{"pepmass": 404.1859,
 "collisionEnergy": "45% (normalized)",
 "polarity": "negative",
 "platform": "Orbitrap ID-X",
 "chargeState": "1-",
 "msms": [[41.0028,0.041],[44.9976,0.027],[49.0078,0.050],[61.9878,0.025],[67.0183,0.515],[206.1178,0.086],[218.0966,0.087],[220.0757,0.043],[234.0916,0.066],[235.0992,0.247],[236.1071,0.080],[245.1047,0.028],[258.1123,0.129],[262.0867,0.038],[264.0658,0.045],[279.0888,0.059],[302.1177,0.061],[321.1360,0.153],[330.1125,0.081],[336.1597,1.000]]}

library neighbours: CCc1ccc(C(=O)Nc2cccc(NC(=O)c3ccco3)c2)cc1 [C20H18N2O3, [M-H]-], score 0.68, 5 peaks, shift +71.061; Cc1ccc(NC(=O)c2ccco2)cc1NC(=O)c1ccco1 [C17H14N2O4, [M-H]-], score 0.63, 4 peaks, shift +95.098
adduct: [M-H]-
neutral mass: 405.1940
formula: C25H27NO4
groups: ester, ketone, benzene ring, furan
smiles: c1ccccc1C1CC(=O)C2=C(C1)NC(C)=C(C(=O)OCCCC)C2c1ccco1
name: butyl 4-(furan-2-yl)-2-methyl-5-oxo-7-phenyl-1,4,5,6,7,8-hexahydroquinoline-3-carboxylate
